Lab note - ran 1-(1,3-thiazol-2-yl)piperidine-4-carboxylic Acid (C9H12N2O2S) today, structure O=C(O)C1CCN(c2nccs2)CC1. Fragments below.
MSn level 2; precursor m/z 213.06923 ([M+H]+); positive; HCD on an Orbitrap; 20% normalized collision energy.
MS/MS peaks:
m_z <- c(113.01685, 167.06384, 195.05878, 213.06928)
intensity <- c(2, 10, 15, 100)
